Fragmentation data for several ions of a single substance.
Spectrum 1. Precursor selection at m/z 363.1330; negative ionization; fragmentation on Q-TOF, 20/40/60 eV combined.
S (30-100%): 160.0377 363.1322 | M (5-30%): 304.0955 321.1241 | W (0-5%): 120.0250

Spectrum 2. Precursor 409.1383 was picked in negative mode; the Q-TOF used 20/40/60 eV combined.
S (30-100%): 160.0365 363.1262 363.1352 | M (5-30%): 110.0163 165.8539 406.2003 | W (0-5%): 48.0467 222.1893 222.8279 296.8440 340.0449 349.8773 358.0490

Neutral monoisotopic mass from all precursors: 364.1403 from 363.1330 as [M-H]-; 364.1401 from 409.1383 as [M+HCOO]-.
formula: C19H19F3N2O2
fragments: from the [M-H]- precursor, 321.1241 C17H16F3N2O-, 304.0955 C17H13F3NO-, 160.0377 C7H5F3N-
smiles: FC(F)(F)c1ccc(NC(=O)CC(NC(C)=O)c2ccc(C)cc2)cc1
